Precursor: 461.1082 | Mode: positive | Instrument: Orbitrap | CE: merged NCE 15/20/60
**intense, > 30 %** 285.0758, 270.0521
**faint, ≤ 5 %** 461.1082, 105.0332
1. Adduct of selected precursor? [M+H]+
2. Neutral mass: 460.1006
3. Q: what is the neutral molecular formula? C22H20O11
4. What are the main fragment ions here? 285.0758 C16H13O5+, 270.0521 C15H10O5+
5. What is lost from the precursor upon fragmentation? C6H8O6 (an anhydro-hexuronic acid) to 285.0758
6. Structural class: Flavonoid glycosides
7. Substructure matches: carboxylic acid; phenol; alcohol; methoxy; glycoside; benzene ring
8. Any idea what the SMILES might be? COc1c(OC2OC(C(=O)O)C(O)C(O)C2O)cc(O)c2c(=O)cc(-c3ccccc3)oc12
9. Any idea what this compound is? Wogonoside
10. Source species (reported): Scutellaria baicalensis, Scutellaria comosa, Scutellaria scandens, Scutellaria prostrata and others
